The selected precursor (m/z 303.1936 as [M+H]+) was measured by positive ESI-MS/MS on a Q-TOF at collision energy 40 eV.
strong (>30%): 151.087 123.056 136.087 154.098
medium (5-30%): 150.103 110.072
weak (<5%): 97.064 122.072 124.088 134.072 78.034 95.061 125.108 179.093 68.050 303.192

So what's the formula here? C15H22N6O
Best-matching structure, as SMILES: CCn1nc(C)c(C(=O)NC2CCc3nc(C)nn3C2)c1C
